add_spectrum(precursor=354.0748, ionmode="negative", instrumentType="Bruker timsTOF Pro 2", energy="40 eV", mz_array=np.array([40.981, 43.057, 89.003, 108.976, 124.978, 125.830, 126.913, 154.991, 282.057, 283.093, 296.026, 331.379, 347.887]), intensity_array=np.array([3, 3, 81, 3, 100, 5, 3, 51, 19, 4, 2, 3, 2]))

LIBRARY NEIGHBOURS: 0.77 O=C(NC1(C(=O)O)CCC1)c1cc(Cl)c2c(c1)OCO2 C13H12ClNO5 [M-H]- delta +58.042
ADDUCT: [M-H]-
FORMULA: C16H18ClNO6
FRAGMENTS: 124.978 C6H2ClO-; 89.003 C6HO-
RDBE: 8
SMILES: O=C(O)CCN(CC1CCCO1)C(=O)c1cc(Cl)c2c(c1)OCO2
